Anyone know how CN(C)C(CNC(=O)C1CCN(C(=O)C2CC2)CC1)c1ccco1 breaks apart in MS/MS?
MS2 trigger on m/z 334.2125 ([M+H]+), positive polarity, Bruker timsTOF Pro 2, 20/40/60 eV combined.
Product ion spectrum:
Tall [>30%]	289.1552 [C16H21N2O3+]; 180.1024 [C10H14NO2+]; 112.0761 [C6H10NO+]
Medium [5-30%]	334.2129 [C18H28N3O3+]; 221.1286 [C12H17N2O2+]; 152.1073 [C9H14NO+]; 110.0602 [C6H8NO+]; 84.0808 [C5H10N+]; 69.0337 [C4H5O+]
Short [<5%]	94.0657 [C6H8N+]
